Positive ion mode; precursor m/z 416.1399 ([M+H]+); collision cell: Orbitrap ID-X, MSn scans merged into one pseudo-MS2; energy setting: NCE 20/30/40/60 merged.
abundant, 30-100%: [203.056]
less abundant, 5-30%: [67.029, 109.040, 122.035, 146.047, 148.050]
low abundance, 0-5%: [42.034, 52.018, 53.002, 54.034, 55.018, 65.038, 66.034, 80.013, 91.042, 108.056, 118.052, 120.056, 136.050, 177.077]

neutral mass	415.1314
candidate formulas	C14H25NO13 (+0.1 ppm), C12H26F4N3O4PS (+2.0 ppm), C20H27Cl2NO4 (+2.2 ppm), C19H21N5O4S (+2.9 ppm); 84 CHNOPSFCl formulas within 5 ppm
formula	C19H21N5O4S
smiles	n1cc(C(=O)NC(CC)CS(=O)(=O)c2ccccc2)c(C)n1-c1ccc(=O)[nH]n1
name	N-[1-(benzenesulfonyl)butan-2-yl]-5-methyl-1-(6-oxo-1,6-dihydropyridazin-3-yl)-1H-pyrazole-4-carboxamide
